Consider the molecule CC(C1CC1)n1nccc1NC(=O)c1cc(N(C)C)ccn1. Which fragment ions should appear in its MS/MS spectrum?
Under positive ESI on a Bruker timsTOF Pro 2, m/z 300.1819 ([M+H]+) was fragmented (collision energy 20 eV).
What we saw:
30-100%: [300.182 [C16H22N5O+], 232.120 [C11H14N5O+]]
5-30%: [282.171 [C16H20N5+], 149.071 [C8H9N2O+], 121.076 [C7H9N2+]]
0-5%: [214.109 [C11H12N5+]]
